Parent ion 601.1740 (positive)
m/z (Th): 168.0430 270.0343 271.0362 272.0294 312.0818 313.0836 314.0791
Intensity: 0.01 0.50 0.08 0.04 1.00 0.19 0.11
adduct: [2M+Na]+
formula: C11H19N3O2S2
smiles: CCN(CC)C(=O)CSc1nnc(OC(C)C)s1
instrument: Bruker timsTOF Pro 2
collision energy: 20/40/60 eV combined
ccs: 236.4
